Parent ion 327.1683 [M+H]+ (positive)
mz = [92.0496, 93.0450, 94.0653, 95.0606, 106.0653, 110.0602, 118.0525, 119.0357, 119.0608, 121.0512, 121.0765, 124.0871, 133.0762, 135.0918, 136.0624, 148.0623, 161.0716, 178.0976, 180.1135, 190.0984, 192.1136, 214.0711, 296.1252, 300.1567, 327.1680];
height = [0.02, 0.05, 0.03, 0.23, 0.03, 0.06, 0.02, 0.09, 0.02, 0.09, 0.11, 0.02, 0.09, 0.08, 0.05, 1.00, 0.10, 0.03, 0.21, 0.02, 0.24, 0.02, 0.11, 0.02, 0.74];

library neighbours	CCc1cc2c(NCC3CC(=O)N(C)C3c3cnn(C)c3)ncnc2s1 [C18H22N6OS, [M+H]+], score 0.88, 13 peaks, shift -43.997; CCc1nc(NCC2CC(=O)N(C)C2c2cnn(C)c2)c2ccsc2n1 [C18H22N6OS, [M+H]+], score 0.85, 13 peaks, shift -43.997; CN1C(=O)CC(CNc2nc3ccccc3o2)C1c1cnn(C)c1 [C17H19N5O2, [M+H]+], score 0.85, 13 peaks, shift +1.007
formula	C15H18N8O
smiles	n1cnc(NCC2CC(=O)N(C)C2c2cnn(C)c2)c2cn[nH]c12
instrument	Bruker timsTOF Pro 2
collision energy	20/40/60 eV combined
ccs	180.2
